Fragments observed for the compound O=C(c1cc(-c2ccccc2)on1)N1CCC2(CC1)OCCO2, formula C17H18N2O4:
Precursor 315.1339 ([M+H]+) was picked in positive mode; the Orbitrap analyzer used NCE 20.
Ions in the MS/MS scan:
83.0488 <100> "C5H7O+", 127.0751 <30> "C7H11O2+", 189.0659 <6> "C10H9N2O2+", 253.0975 <2> "C15H13N2O2+", 315.1344 <8> "C17H19N2O4+"
